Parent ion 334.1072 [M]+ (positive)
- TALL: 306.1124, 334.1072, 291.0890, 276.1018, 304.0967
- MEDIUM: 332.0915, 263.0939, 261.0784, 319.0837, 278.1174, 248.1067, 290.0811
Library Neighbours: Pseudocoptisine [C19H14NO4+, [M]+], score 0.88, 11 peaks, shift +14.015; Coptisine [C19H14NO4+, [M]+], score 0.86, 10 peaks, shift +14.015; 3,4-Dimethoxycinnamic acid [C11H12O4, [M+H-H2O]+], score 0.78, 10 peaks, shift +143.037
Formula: C20H16NO4+
Np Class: Alkaloids > Tyrosine alkaloids > Protoberberine alkaloids
Name: Corysamine
Smiles: c12cc3c(cc1OCO2)CC[n+]1cc2c4c(ccc2c(C)c1-3)OCO4
Main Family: Papaveraceae
Instrument: Orbitrap ID-X
Collision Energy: 60% (normalized)
